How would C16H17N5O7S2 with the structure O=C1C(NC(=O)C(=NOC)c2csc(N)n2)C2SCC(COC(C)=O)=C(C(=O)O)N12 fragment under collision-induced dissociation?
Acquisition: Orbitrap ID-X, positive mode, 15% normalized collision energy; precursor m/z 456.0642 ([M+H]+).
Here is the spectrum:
<mz>112.0215 126.0121 139.0324 152.0164 156.0227 167.0274 241.0390 249.0263 277.0203 277.0460 285.0113 293.0404 324.0586 368.0480 396.0432 456.0641</mz>
<intensity>17 15 27 15 23 84 50 12 17 21 12 13 100 12 26 10</intensity>
